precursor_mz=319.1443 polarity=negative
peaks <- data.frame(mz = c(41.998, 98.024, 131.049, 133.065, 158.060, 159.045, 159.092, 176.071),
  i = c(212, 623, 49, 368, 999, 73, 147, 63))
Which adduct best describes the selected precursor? [M-H]-. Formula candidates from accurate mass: C15H20F4N2O (+1.3 ppm), C20H20N2O2 (-2.8 ppm), C12H22ClFN6O (-3.7 ppm), C14H25ClN2O4 (+4.0 ppm), C13H25N2O5P (+4.6 ppm); 18 CHNOPSFCl formulas within 5 ppm. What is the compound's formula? C20H20N2O2. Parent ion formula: C20H19N2O2-. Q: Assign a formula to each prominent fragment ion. 158.060 C10H8NO-, 133.065 C9H9O-, 98.024 C4H4NO2-. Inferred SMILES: O=C(CCC(=O)c1ccccc1)NCCc1c[nH]c2ccccc12. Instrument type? Orbitrap ID-X. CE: NCE 45.
